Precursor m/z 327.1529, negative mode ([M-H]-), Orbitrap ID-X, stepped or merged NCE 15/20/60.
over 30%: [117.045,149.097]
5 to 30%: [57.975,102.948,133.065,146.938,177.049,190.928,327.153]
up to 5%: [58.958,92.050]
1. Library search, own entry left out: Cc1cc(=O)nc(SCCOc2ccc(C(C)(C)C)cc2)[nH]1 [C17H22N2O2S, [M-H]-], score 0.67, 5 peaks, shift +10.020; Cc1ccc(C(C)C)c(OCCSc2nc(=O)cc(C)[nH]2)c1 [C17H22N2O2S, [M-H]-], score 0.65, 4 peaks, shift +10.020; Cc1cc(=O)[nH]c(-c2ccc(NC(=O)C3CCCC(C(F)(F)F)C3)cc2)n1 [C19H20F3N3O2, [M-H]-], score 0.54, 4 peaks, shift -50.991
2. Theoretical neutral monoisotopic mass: 328.1609
3. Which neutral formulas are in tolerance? C14H24F4N2S (+1.7 ppm), C19H24N2OS (-2.3 ppm), C12H21FN8S (+2.4 ppm); 22 CHNOPSFCl formulas within 5 ppm
4. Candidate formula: C19H24N2OS
5. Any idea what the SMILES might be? CC(C)(C)c1ccc(OCCNC(=S)Nc2ccccc2)cc1
6. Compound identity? 1-[2-(4-tert-butylphenoxy)ethyl]-3-phenylthiourea
